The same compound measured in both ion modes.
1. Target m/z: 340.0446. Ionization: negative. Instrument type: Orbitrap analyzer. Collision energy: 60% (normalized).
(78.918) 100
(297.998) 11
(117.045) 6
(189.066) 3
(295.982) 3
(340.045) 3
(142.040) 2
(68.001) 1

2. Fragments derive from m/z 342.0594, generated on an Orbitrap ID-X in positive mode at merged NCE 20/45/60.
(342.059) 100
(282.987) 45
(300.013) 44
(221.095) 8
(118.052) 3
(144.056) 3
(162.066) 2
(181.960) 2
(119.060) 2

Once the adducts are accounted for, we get 341.0519 from 340.0446 as [M-H]-, 341.0521 from 342.0594 as [M+H]+.
FORMULA: C17H16BrN3
FRAGMENTS: from the [M+H]+ precursor, 300.013 C14H11BrN3+; 282.987 C14H8BrN2+; 221.095 C14H11N3+
SMILES: CC(C)Nc1nc(-c2ccc(Br)cc2)nc2ccccc12
